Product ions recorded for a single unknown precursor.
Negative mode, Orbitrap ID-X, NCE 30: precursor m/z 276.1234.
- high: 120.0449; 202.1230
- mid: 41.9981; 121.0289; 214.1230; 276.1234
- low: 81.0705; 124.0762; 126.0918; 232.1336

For [M-H]- the neutral molecule weighs 276.1234 + 1.0073 = 277.1307.
The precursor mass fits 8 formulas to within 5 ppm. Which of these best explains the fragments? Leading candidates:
C9H20N5O3P +1.1 ppm, 91%
C15H19NO4 -2.6 ppm, 100%
C8H16FN7O3 +2.9 ppm, 91%
Formula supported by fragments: C15H19NO4, -2.6 ppm, RDBE 7.
Annotated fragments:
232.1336 C14H18NO2-, loss of carbon dioxide (CO2)
214.1230 C14H16NO-, loss of CH2O3
202.1230 C13H16NO-, loss of C2H2O3
121.0289 C7H5O2-, loss of C8H13NO2
120.0449 C7H6NO-, loss of C8H12O3
41.9981 CNO-, loss of C14H18O3; cyanate
Note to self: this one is O=C(O)c1ccc(C(=O)N2CCCC2CCCO)cc1, C15H19NO4.
Other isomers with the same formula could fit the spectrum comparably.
